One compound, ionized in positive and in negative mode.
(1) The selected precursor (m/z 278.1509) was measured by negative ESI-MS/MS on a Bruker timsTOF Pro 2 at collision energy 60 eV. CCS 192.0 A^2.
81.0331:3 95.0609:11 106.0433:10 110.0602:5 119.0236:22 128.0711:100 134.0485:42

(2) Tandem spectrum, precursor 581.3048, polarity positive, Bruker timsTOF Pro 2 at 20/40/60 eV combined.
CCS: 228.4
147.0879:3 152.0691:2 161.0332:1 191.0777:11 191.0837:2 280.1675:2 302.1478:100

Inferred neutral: 279.1582 from 278.1509 as [M-H]-; 279.1578 from 581.3048 as [2M+Na]+
formula: C14H21N3O3
fragments: from the [M-H]- precursor, 134.0485 C7H6N2O-; 128.0711 C6H10NO2-; 110.0602 C6H8NO-; 95.0609 C5H7N2-; 81.0331 C5H5O-
smiles: Cc1nn(C)c(C)c1CC(=O)N(CC(=O)O)CC1CC1
